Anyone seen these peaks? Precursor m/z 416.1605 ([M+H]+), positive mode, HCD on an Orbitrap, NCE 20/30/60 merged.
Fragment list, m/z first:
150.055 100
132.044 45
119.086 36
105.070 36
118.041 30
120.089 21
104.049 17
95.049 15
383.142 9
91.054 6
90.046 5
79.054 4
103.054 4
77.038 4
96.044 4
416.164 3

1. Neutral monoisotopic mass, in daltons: 415.1532
2. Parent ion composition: C24H22N3O4+
3. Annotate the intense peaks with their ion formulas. 150.055 C8H8NO2+, 132.044 C8H6NO+, 105.070 C8H9+
4. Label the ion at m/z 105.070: C8H9+
5. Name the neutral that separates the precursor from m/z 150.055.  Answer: C16H14N2O2
6. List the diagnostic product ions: 91.054 = benzyl/tropylium, 77.038 = phenyl
7. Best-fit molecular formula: C24H21N3O4
8. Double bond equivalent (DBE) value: 16
9. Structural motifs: amide, benzene ring, pyrimidine
10. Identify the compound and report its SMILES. O=C(NO)c1ccc(Cn2c(=O)n(CCc3ccccc3)c(=O)c3ccccc32)cc1
